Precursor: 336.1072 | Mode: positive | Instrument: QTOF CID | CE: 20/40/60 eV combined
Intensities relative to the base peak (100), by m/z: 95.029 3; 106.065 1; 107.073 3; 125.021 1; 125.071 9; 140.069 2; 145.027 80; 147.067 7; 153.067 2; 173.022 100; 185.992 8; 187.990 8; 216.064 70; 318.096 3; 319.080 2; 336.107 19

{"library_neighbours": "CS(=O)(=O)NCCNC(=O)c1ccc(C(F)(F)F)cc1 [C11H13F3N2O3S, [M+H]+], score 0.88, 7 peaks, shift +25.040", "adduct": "[M+H]+", "formula": "C15H12F3N5O", "smiles": "FC(F)(F)c1ccc(C(=O)NCCNc2nccnc2C#N)cc1"}
